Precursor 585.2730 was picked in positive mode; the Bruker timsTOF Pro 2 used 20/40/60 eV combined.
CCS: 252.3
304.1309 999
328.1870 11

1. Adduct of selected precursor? [2M+Na]+
2. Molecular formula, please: C18H19NO2
3. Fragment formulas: 304.1309 C18H19NNaO2+
